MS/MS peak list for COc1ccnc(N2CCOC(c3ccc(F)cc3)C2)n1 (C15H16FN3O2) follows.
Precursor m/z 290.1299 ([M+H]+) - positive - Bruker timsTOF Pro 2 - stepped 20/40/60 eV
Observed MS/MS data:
83.061 (5, C4H7N2+), 93.046 (2), 96.044 (2), 96.057 (3), 109.042 (28), 120.055 (3, C6H6N3+), 136.049 (3, C6H6N3O+), 137.060 (4), 146.039 (2, C9H5FN+), 147.060 (3, C10H8F+), 150.067 (9), 152.082 (28, C7H10N3O+), 244.088 (6, C13H11FN3O+), 246.103 (3, C13H13FN3O+), 272.120 (4, C15H15FN3O+), 290.131 (100, C15H17FN3O2+)
